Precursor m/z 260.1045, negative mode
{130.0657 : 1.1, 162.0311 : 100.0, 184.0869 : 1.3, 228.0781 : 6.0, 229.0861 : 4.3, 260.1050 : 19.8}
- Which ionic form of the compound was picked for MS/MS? [M-H]-
- Candidate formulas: C13H15N3O3 (+1.7 ppm), C12H20ClNO3 (-5.3 ppm), C13H18ClF2N (+8.4 ppm); 15 CHNOPSFCl formulas within 10 ppm
- State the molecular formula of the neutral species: C13H15N3O3
- Which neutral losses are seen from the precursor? CH4O (methanol) to 228.0781
- Equivalents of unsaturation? 8
- Output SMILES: C(C)(=CCn1c(-c2ccncc2)noc1=O)COC
- Instrument: Bruker timsTOF Pro 2
- CE: 20/40/60 eV combined
- Collision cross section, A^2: 171.2
